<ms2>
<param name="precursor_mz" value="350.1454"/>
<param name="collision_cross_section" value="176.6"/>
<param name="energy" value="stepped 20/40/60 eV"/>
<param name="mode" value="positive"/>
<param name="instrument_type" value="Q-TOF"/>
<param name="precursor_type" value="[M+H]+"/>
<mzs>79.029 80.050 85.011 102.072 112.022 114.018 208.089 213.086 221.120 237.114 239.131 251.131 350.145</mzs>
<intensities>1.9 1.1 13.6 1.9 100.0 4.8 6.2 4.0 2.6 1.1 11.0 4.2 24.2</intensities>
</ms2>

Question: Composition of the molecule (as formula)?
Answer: C16H20FN5OS
Question: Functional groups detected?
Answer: amide, tertiary amine, pyrrolidine, thiazole
Question: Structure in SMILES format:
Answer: Cc1ncsc1CN1CC(F)CC1CN(C)C(=O)c1cnccn1
